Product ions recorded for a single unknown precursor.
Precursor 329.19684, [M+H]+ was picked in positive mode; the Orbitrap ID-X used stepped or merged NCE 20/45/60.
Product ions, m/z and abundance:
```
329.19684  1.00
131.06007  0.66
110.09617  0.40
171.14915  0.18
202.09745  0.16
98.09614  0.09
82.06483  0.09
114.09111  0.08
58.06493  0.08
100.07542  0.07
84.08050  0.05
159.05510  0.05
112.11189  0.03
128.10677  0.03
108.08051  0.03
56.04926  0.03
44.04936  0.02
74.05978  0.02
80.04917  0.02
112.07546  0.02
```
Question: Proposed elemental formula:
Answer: C18H24N4O2
Question: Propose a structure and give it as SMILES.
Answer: c1n[nH]c2cc(CC(=O)N3CCOC4CCN(CC)CC43)ccc12
